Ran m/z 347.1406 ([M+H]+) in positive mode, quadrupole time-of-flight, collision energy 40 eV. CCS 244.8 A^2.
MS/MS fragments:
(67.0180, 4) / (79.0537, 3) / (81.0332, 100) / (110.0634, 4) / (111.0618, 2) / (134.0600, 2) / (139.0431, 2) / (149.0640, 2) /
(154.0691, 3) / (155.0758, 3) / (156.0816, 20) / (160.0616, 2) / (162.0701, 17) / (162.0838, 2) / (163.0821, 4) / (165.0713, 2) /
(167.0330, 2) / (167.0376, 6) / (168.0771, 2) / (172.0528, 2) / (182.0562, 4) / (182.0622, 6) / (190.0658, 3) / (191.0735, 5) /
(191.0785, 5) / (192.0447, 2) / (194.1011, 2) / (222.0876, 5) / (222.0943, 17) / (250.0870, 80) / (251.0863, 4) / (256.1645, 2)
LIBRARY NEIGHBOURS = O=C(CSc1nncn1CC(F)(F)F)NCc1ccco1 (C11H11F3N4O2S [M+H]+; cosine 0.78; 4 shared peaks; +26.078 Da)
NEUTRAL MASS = 346.1329
CANDIDATE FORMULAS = C18H19FN2O4 (+1.3 ppm), C14H24ClN4O2P (+2.3 ppm), C21H18F4 (-3.3 ppm), C13H19F5N2O3 (+5.0 ppm), C12H28FN2O2PS2 (+5.6 ppm); 80 CHNOPSFCl formulas within 10 ppm
FORMULA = C18H19FN2O4
PRECURSOR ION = C18H20FN2O4+
FRAGMENTS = 250.0870 C13H13FNO3+, 156.0816 C8H11FNO+, 81.0332 C5H5O+
SMILES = C1(=O)CC(C(=O)N(C)c2ccc(F)cc2OC)CN1Cc1ccco1
NAME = N-(4-fluoro-2-methoxyphenyl)-1-[(furan-2-yl)methyl]-N-methyl-5-oxopyrrolidine-3-carboxamide
